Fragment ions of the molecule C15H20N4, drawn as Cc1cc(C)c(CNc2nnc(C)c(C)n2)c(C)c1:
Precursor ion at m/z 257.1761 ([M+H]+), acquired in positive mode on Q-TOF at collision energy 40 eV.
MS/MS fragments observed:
> 30 % | 133.102 [C10H13+]
5–30 % | 105.071 [C8H9+], 91.055 [C7H7+]
≤ 5 % | 118.078 [C9H10+], 117.071 [C9H9+], 115.055 [C9H7+], 131.086 [C10H11+], 125.083 [C5H9N4+], 137.083 [C6H9N4+]
